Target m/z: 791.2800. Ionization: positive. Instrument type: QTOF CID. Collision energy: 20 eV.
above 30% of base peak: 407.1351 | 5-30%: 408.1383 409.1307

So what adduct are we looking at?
[2M+Na]+
Give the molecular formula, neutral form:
C18H25ClN2O5
How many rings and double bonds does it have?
7
